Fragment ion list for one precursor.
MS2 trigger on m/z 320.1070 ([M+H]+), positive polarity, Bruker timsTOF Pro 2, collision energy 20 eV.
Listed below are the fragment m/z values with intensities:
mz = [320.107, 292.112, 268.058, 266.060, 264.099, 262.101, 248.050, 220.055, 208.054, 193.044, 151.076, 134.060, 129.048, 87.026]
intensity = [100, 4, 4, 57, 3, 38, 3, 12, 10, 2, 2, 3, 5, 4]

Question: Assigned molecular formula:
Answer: C15H17N3O3S
Question: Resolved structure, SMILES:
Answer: COc1ccc(-c2nsc(NC(=O)COCC3CC3)n2)cc1
